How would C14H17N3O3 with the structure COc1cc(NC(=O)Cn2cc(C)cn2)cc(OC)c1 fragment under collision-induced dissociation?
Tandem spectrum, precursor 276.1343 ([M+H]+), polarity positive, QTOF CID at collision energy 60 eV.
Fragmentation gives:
M 5-30%:
68.050, 77.039, 79.055, 93.058, 94.066, 121.053, 123.068
S above 30% of base peak:
95.061
